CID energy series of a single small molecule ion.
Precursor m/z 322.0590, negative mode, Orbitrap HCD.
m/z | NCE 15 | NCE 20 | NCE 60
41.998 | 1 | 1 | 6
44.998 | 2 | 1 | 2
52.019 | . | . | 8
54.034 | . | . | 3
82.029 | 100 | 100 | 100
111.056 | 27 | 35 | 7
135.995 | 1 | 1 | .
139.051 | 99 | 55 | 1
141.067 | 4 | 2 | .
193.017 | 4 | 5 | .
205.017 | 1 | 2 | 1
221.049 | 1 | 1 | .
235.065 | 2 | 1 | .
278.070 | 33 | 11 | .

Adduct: [M-H]-
Formula: C14H14ClN3O4
Smiles: CN1N=C(C(=O)NC(C(=O)O)c2ccc(Cl)cc2)CCC1=O
